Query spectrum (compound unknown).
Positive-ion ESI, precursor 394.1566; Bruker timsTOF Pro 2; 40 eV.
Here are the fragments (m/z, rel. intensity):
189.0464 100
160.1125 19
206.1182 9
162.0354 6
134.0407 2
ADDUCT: [M+H]+
FORMULA: C22H20FN3O3
SMILES: C1CC(C(=O)O)(c2ccccc2)CCN1C(=O)c1c[nH]nc1-c1ccc(F)cc1
